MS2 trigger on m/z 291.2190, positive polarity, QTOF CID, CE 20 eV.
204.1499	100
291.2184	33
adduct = [M+H]+
formula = C16H26N4O
precursor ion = C16H27N4O+
fragments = 204.1499 C12H18N3+
smiles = N1(CC2CCCCN2Cc2ccnc(N)c2)CCOCC1
